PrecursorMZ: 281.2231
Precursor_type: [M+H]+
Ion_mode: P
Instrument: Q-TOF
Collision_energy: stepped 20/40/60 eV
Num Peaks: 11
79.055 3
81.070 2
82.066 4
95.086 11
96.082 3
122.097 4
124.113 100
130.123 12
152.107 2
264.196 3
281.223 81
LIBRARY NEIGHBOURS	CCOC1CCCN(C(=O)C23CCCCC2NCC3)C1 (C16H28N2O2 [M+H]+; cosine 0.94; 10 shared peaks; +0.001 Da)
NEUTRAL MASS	280.2151
FORMULA	C16H28N2O2
FRAGMENTS	130.123 C7H16NO+; 124.113 C8H14N+; 95.086 C7H11+
SMILES	O=C(N1CCC(CCO)CC1)C12CCCCC1NCC2
